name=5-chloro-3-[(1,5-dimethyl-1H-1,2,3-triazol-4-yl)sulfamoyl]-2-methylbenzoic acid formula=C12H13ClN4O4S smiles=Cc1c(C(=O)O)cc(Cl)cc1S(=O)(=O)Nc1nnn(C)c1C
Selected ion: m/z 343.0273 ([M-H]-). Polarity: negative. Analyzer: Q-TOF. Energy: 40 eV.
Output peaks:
63.9629 20 O2S-
89.0397 27 C7H5-
111.0681 999 C4H7N4-
133.0289 157
153.0017 27 C7H5O2S-
169.0054 64 C8H6ClO2-
175.0290 258 C4H7N4O2S-
188.9797 46 C7H6ClO2S-
